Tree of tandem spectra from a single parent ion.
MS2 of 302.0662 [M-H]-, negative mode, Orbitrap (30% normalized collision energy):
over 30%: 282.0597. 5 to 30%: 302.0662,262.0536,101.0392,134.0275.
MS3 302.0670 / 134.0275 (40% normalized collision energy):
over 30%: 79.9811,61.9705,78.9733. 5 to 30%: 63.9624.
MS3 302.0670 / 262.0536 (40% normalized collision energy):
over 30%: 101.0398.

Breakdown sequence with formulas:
C13H14F2NO3S-, minus C9H6F2O gives C4H8NO2S-
C13H14F2NO3S-, minus F2H2 gives C13H12NO3S-
Predicted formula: C13H15F2NO3S. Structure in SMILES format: N(C(=O)C(F)(F)Cc1ccccc1)S(=O)(=O)C1(C)CC1.
